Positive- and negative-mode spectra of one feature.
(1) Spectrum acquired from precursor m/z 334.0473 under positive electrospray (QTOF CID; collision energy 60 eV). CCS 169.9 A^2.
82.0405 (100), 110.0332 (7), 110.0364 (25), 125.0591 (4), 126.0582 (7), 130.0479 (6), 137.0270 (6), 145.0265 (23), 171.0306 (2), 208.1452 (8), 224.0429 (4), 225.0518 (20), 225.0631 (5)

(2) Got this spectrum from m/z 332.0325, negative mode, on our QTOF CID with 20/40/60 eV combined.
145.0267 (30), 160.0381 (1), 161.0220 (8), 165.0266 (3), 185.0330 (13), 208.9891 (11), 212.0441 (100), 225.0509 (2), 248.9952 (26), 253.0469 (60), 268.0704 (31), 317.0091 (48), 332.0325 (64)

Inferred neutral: 333.0400 from 334.0473 as [M+H]+, 333.0398 from 332.0325 as [M-H]-
Formula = C12H10F3N3O3S
Fragments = from the [M-H]- precursor, 317.0091 C11H6F3N3O3S-, 208.9891 C7H4F3O2S-, 145.0267 C7H4F3-
Name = N-(5-methoxypyrimidin-2-yl)-4-(trifluoromethyl)benzene-1-sulfonamide
Smiles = COc1cnc(NS(=O)(=O)c2ccc(C(F)(F)F)cc2)nc1
